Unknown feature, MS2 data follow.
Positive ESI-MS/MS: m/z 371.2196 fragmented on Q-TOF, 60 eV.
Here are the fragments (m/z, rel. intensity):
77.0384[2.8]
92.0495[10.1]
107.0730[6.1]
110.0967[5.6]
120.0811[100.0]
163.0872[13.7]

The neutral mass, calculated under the [M+H]+ assumption, is 371.2196 - 1.0073 = 370.2123 Da.
Accurate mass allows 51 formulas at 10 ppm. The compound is C19H26N6O2 (+1.6 ppm, 10 rings plus double bonds).
Product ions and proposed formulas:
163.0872 C9H11N2O+, loss of C10H16N4O
120.0811 C8H10N+, loss of C11H17N5O2
110.0967 C7H12N+, loss of C12H15N5O2
107.0730 C7H9N+, loss of C12H18N5O2
92.0495 C6H6N+, loss of C13H21N5O2
In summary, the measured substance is Cc1ccc(CCNC(=O)N2CCC(C3CC3)C2c2n[nH]c(=O)n2C)nc1, of composition C19H26N6O2.
